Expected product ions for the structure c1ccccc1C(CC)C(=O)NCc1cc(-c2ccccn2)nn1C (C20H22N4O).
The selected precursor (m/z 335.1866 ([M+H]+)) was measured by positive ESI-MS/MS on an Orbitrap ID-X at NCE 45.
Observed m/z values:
|mz|RA|Ion|
|---|---|---|
|91.054|47|C7H7+|
|105.070|222|C8H9+|
|119.085|70|C9H11+|
|130.065|140|C9H8N+|
|160.087|291|C9H10N3+|
|172.087|999|C10H10N3+|
|231.124|28|C12H15N4O+|
|335.187|67|C20H23N4O+|
